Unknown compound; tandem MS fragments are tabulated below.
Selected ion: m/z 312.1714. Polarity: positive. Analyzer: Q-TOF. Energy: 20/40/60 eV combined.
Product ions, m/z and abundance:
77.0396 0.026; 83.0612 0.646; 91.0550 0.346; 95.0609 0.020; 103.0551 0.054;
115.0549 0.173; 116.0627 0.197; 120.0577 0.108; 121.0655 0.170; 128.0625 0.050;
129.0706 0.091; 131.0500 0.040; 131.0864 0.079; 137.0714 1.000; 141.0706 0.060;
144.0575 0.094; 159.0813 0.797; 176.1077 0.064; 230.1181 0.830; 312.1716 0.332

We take [M+H]+, so the intact neutral weighs 312.1714 - 1.0073 = 311.1641 Da.
24 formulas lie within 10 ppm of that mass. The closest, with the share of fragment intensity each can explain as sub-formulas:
C15H22FN3O3 -1.3 ppm, 82%
C18H21N3O2 +2.4 ppm, 100%
C13H22ClN7 +5.1 ppm, 99%
C11H18FN9O +7.4 ppm, 100%
Equal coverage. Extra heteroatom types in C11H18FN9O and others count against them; C18H21N3O2 stands (+2.4 ppm, RDBE 10).
Key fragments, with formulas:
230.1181 C14H16NO2+, loss of C4H6N2
159.0813 C11H11O+, loss of C7H11N3O
137.0714 C7H9N2O+, loss of C11H13NO
116.0627 C9H8+, loss of C9H14N3O2
115.0549 C9H7+, loss of C9H15N3O2
91.0550 C7H7+, loss of C11H15N3O2; benzyl/tropylium
83.0612 C4H7N2+, loss of C14H15NO2
Substructure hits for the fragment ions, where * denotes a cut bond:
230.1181 *CCC(=O)NCCc1ccc(OCC#C)cc1
159.0813 *CCc1ccc(OCC#C)cc1
137.0714 *C(=O)CCn1cc(C)cn1
91.0550 *Cc1ccc(*)cc1
The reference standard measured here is 3-(4-methyl-1H-pyrazol-1-yl)-N-{2-[4-(prop-2-yn-1-yloxy)phenyl]ethyl}propanamide, C18H21N3O2, C#CCOc1ccc(CCNC(=O)CCn2cc(C)cn2)cc1.
